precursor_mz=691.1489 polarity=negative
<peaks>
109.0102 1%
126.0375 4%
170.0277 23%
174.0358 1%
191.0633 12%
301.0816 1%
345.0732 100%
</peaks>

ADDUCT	[2M-H]-
FORMULA	C17H15FN2O3S
PRECURSOR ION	C34H29F2N4O6S2-
SMILES	O=C(O)CC(NC(=O)Cc1c[nH]c2cc(F)ccc12)c1cccs1
INSTRUMENT	Bruker timsTOF Pro 2
COLLISION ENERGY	stepped 20/40/60 eV
CCS	246.2
